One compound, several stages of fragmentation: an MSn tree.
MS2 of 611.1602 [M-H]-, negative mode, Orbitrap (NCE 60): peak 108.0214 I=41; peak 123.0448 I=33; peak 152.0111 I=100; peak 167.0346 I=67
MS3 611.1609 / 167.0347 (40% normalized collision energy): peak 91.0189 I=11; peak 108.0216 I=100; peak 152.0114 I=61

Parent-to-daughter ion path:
C27H31O16-, minus C19H24O12 gives C8H7O4-
FORMULA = C27H32O16
CLASS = Hydrolyzable tannins
SMILES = C(O)C1OC(Oc2ccc(C(=O)O)cc2OC)C(OC2OCC(O)(COC(=O)c3ccc(O)c(OC)c3)C2O)C(O)C1O
